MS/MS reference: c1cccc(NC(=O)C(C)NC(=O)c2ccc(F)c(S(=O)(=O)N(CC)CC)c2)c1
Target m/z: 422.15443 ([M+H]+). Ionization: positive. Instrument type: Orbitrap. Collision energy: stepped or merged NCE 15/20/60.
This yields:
Tall (30-100%): 123.02397 [C7H4FO+], 139.01883, 186.98587 [C7H4FO3S+], 258.05932 [C11H13FNO3S+], 301.10170 [C13H18FN2O3S+], 329.09645 [C14H18FN2O4S+] | Medium (5-30%): 123.03507, 151.03006
